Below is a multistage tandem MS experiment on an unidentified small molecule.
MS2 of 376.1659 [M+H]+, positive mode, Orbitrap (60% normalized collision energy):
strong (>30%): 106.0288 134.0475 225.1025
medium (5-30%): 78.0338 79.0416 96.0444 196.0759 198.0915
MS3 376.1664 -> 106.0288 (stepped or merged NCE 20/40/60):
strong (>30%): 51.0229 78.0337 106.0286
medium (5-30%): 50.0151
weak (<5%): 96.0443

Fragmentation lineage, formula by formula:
C22H22N3O3+ -(C16H18N2O2)-> C6H4NO+
What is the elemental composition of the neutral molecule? C22H21N3O3. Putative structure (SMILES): COc1ccc(NC(=O)C(Cc2ccccc2)NC(=O)c2cccnc2)cc1.
